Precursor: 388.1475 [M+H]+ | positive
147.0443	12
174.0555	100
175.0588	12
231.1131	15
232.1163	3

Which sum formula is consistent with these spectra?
C20H19F2N3O3
Determine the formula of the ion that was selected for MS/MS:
C20H20F2N3O3+
Top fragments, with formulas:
231.1131 C13H15N2O2+, 174.0555 C10H8NO2+
Best-matching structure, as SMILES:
CCN(CCN1C(=O)c2ccccc2C1=O)CC(=O)Nc1c(F)cccc1F
Which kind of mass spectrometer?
Bruker timsTOF Pro 2
Collision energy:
40 eV
Collision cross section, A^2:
187.6
